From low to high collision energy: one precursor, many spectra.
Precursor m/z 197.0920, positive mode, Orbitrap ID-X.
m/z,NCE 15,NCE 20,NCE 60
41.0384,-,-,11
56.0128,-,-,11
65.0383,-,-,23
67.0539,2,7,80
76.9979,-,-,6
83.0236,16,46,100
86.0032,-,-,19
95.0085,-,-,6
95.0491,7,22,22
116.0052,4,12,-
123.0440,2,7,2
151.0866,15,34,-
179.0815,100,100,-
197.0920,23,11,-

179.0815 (C9H11N2O2+) dominates at low energy and 83.0236 (C3H3N2O+) at high energy.
Adduct	[M+H]+
Fragments	179.0815 C9H11N2O2+, 151.0866 C8H11N2O+, 95.0491 C6H7O+, 83.0236 C3H3N2O+, 67.0539 C5H7+, 65.0383 C5H5+, 41.0384 C3H5+
Formula	C9H12N2O3
Smiles	Cc1noc(C2C(C(=O)O)C2(C)C)n1
